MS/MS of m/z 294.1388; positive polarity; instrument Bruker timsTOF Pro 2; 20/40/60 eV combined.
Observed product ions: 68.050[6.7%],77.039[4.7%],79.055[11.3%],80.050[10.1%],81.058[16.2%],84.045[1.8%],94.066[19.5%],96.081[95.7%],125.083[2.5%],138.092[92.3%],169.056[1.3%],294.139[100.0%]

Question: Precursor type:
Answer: [M+H]+
Question: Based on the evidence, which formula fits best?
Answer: C13H19N5OS
Question: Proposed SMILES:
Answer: C1(n2c(N)nnc2SCc2ncc(C(C)(C)C)o2)CC1
